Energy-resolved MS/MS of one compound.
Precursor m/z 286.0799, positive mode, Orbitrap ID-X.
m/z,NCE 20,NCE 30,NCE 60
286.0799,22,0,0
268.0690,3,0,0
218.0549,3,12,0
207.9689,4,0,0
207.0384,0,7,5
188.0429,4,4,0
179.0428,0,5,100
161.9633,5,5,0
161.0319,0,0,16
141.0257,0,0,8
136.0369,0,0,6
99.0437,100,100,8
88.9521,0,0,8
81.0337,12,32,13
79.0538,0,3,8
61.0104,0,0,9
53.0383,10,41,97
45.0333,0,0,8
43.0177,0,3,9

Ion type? [M+H-H2O]+. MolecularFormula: C12H12F3N3O3. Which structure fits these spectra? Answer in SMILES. Cc1cc(C(F)(F)F)nc(C(=O)NCC2(C(=O)O)CC2)n1.
